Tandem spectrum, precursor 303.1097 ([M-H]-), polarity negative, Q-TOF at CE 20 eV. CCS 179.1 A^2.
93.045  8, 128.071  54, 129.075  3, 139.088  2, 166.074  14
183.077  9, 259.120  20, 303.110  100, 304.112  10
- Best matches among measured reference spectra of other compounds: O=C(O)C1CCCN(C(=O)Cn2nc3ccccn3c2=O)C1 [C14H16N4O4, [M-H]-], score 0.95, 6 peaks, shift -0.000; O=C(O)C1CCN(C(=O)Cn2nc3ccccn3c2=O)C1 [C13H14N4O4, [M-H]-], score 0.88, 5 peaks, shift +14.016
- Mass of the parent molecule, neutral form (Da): 304.1172
- Assigned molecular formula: C14H16N4O4
- Formula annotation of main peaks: 259.120 C13H15N4O2-, 128.071 C6H10NO2-
- What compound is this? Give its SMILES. CC1(C(=O)O)CCN(C(=O)Cn2nc3ccccn3c2=O)C1
